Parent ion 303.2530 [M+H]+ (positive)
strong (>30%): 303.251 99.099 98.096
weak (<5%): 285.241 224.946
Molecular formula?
C17H34O4
Assign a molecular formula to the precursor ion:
C17H35O4+
What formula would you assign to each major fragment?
285.241 C17H33O3+
Enter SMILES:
CCCCCCCCCCCCCC(=O)OCC(O)CO
Assigned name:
Monomyristin
Which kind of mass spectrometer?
Orbitrap ID-X
Energy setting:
NCE 20
